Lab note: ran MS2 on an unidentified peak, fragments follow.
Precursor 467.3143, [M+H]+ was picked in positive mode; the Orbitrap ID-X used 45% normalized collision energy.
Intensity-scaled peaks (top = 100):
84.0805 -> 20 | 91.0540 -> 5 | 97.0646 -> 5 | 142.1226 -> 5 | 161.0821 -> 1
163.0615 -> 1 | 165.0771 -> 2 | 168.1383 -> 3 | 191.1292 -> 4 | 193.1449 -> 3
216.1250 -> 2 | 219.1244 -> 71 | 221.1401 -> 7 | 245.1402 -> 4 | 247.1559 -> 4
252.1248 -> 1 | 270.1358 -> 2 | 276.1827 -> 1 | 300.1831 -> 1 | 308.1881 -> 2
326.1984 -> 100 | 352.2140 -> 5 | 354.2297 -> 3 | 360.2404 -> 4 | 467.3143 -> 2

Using [M+H]+, the arithmetic 467.3143 - 1.0073 gives 466.3070 Da for M.
5 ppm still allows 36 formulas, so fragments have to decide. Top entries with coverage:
C24H43N4O3P -0.5 ppm, 100%
C23H39FN6O3 +0.5 ppm, 100%
C25H43ClN4O2 -0.9 ppm, 98%
C26H38N6O2 +3.0 ppm, 100%
C26H46N2OS2 +4.0 ppm, 95%
Coverage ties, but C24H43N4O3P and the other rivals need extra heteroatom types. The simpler C26H38N6O2 is right (+3.0 ppm; RDBE 11).
Which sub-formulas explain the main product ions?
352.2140 C20H26N5O+, loss of C6H13NO
326.1984 C18H24N5O+, loss of C8H15NO
247.1559 C13H19N4O+, loss of C13H20N2O
221.1401 C11H17N4O+, loss of C15H22N2O
219.1244 C11H15N4O+, loss of C15H24N2O
142.1226 C8H16NO+, loss of C18H23N5O
97.0646 C6H9O+, loss of C20H30N6O
91.0540 C7H7+, loss of C19H32N6O2; benzyl/tropylium
84.0805 C5H10N+, loss of C21H29N5O2
Verdict: CC(C)CNc1nc(N2CCN(CC3CCCOC3)CC2)ncc1C(=O)NCc1ccccc1 (formula C26H38N6O2).
